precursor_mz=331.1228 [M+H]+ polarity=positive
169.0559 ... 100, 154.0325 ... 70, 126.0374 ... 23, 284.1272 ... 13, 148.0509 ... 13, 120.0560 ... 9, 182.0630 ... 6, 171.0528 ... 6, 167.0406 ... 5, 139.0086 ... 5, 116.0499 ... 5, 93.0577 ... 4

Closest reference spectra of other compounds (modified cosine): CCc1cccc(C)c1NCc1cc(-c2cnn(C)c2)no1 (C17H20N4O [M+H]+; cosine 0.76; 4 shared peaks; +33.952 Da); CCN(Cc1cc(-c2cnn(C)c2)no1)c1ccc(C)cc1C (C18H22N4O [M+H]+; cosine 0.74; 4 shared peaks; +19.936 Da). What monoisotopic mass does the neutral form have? 330.1150. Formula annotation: C16H18N4O2S. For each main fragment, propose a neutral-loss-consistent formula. 284.1272 C15H16N4O2+, 154.0325 C7H8NOS+, 148.0509 C7H6N3O+, 126.0374 C6H8NS+, 120.0560 C6H6N3+. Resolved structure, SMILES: COc1cc(SC)ccc1NCc1cc(-c2cnn(C)c2)no1. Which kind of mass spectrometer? Bruker timsTOF Pro 2. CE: stepped 20/40/60 eV. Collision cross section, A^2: 185.8.
